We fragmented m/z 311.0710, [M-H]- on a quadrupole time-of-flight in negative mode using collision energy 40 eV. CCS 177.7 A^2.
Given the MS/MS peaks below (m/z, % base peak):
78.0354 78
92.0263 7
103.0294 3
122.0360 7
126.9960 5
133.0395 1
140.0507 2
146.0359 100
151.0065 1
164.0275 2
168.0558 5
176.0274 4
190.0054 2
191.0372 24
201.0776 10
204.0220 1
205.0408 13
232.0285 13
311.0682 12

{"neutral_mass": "312.0778", "precursor_ion": "C16H12ClN4O-", "fragments": "232.0285 C11H7ClN3O-; 201.0776 C10H9N4O-; 122.0360 C5H4N3O-; 92.0263 C4H2N3-; 78.0354 C5H4N-", "formula": "C16H13ClN4O", "rdbe": "12", "groups": "amide, benzene ring, pyridine, pyrazole, aryl chloride", "smiles": "Cc1cn(-c2ccccc2Cl)nc1NC(=O)c1cccnc1"}
